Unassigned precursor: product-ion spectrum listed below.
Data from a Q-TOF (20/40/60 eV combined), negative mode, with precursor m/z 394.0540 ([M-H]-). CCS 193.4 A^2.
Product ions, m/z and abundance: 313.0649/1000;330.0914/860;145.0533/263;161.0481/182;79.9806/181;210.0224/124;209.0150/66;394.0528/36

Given [M-H]-, one obtains M = 394.0540 + 1.0073 = 395.0613 Da.
Exam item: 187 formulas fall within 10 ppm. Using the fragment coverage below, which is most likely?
C14H11F2N7O3S +0.2 ppm, 100%
C16H14F5NO3S -0.5 ppm, 100%
C16H17N3O5S2 +0.8 ppm, 100%
C24H13NO3S -0.9 ppm, 100%
C10H23Cl2N5O3S2 -1.7 ppm, 100%
Coverage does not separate C16H17N3O5S2 from C24H13NO3S; the formula is C16H17N3O5S2 (+0.8 ppm, RDBE 10).
Which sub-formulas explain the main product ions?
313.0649 C16H13N2O3S-, loss of H3NO2S
210.0224 C9H8NO3S-, loss of C7H8N2O2S
209.0150 C9H7NO3S-, loss of C7H9N2O2S
145.0533 C9H7NO-, loss of C7H9N2O4S2
79.9806 H2NO2S-, loss of C16H14N2O3S
Fragment-to-structure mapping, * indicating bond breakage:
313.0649 *Cc1ccc(NS(=O)(=O)c2ccc3c(c2)CCC(=O)N3)cc1
210.0224 *S(=O)(=O)c1ccc2c(c1)CCC(=O)N2
209.0150 *S(=O)(=O)c1ccc2c(c1)CCC(=O)N2
145.0533 *c1ccc2c(c1)CCC(=O)N2
So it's NS(=O)(=O)Cc1ccc(NS(=O)(=O)c2ccc3c(c2)CCC(=O)N3)cc1, which fits C16H17N3O5S2.
